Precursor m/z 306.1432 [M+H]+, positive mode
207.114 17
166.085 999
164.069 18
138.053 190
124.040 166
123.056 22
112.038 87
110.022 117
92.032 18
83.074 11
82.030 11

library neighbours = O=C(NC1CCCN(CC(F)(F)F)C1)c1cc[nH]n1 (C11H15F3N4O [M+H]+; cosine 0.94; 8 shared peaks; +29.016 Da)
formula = C13H18F3N3O2
fragments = 166.085 C7H11F3N+; 138.053 C5H7F3N+; 124.040 C6H6NO2+
groups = amide; tertiary amine; piperidine; trifluoromethyl
smiles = c1(C)oc(C)nc1C(=O)NC1CCCN(CC(F)(F)F)C1
instrument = Bruker timsTOF Pro 2
collision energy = 40 eV
ccs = 164.5
